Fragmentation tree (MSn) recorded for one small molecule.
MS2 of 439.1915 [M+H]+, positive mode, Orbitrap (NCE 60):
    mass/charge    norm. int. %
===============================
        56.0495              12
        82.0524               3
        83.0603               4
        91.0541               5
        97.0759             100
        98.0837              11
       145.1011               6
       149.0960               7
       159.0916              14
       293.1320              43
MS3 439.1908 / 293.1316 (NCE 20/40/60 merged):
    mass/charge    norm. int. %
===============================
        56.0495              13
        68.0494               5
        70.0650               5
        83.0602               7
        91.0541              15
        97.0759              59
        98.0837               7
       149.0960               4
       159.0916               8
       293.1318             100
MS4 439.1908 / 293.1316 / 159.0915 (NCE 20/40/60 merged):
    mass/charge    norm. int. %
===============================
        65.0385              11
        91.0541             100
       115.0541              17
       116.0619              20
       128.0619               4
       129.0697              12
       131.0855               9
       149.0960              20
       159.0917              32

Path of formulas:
C22H27N6O2S+, minus C7H6N4 gives C15H21N2O2S+
What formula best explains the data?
C22H26N6O2S
2D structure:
O=S(=O)(c1ccc2c(c1)CCCC2)N1CCN(Cc2nnnn2-c2ccccc2)CC1
